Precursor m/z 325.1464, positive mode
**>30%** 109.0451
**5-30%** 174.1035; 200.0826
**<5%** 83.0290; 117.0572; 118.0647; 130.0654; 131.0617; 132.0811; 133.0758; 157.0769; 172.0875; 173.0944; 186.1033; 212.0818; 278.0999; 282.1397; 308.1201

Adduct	[M+H]+
Candidate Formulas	C18H17FN4O (+1.5 ppm), C10H24N6O2S2 (-3.4 ppm), C14H25FO5S (-4.8 ppm), C12H22ClFN4O3 (+8.3 ppm); 46 CHNOPSFCl formulas within 10 ppm
Formula	C18H17FN4O
Neutral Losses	H3N (ammonia) to 308.1201
Diagnostic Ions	109.0451 = fluorobenzyl
Smiles	Cc1cc(NC(=O)NCc2ccc(F)cc2)nn1-c1ccccc1
Instrument	Bruker timsTOF Pro 2
Collision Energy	40 eV
Ccs	182.0
